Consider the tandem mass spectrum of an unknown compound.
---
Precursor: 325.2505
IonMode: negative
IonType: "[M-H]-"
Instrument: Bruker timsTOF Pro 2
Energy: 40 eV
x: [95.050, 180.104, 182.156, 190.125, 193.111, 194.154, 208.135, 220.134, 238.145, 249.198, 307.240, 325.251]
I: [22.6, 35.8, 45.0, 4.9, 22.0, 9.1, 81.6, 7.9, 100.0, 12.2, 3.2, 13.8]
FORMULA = C18H34N2O3
GROUPS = amide
SMILES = CC(C)(C)CNC(=O)CC1(C(=O)NCC(C)(C)C)CCOCC1
